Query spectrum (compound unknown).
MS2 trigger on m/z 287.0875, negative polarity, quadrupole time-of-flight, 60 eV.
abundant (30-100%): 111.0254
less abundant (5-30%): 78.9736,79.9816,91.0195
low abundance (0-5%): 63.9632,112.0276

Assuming [M-H]-, subtracting the adduct gives 287.0875 + 1.0073 = 288.0948 Da for the neutral.
Filtering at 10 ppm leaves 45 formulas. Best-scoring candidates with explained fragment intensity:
C12H17FN2O3S +1.3 ppm, 100%
C8H16N8S2 +2.9 ppm, 86%
C15H16N2O2S +5.3 ppm, 100%
C14H18ClFO3 +6.7 ppm, 91%
C13H18FO4P +7.3 ppm, 98%
C12H17FN2O3S or C15H16N2O2S? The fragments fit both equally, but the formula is C12H17FN2O3S (+1.3 ppm, RDBE 5).
Major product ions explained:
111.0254 C6H4FO-, loss of C6H12N2O2S
91.0195 C6H3O-, loss of C6H13FN2O2S
79.9816 H2NO2S-, loss of C12H14FNO
78.9736 HNO2S-, loss of C12H15FNO
Give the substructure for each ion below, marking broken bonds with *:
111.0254 *Oc1ccc(F)cc1
91.0195 *Oc1ccc(*)cc1
79.9816 *S(N)(=O)=O
78.9736 *S(N)(=O)=O
Final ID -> NS(=O)(=O)C1CCN(CCOc2ccc(F)cc2)C1 | C12H17FN2O3S
